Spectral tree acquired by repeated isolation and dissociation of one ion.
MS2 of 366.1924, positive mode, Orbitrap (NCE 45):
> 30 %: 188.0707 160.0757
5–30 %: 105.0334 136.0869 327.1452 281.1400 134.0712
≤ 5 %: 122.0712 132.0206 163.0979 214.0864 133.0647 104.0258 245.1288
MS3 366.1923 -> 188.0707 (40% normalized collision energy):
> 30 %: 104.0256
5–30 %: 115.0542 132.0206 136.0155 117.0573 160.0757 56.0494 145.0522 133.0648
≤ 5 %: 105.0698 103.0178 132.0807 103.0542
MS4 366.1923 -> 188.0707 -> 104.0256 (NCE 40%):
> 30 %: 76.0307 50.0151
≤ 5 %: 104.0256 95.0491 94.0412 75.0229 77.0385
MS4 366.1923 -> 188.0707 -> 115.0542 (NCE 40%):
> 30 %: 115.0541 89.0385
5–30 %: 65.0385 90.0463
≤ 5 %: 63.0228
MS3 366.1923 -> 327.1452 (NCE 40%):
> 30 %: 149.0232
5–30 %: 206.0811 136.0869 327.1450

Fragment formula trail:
C20H24N5O2+ -(C9H14N4)-> C11H10NO2+ -(C4H6NO)-> C7H4O+
C20H24N5O2+ -(H7O2)-> C20H17N5+
1. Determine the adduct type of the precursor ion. [M+H]+
2. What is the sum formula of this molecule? C20H23N5O2
3. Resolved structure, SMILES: c1(C(=O)N2CCCN(c3cccnn3)CC2)ccc(C(=O)NC2CC2)cc1
